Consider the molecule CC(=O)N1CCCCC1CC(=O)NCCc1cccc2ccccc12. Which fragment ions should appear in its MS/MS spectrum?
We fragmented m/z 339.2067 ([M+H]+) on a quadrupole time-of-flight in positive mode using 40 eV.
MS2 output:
[126.092,1.000]
[84.082,0.817]
[168.103,0.160]
[155.086,0.139]
Ion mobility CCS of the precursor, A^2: 176.1
